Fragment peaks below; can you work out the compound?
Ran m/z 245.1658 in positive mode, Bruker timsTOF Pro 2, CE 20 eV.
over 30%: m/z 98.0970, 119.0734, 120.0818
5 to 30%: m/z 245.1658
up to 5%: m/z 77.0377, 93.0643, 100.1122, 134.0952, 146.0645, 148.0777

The [M+H-H2O]+ assignment implies a neutral mass of 245.1658 + 17.0033 = 262.1691 Da.
Mass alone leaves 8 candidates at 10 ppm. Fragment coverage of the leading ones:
C12H23FN2O3 -0.7 ppm, 40%
C15H22N2O2 +3.7 ppm, 98%
C8H19FN8O +9.5 ppm, 98%
Tied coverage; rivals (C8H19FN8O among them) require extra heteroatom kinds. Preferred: C15H22N2O2, +3.7 ppm, RDBE 6.
Working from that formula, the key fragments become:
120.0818 C8H10N+, loss of C7H11NO
119.0734 C8H9N+, loss of C7H12NO
100.1122 C6H14N+, loss of C9H7NO
98.0970 C6H12N+, loss of C9H9NO
The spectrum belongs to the C15H22N2O2 compound O=C(CNc1cccc(CO)c1)N1CCCCCC1.
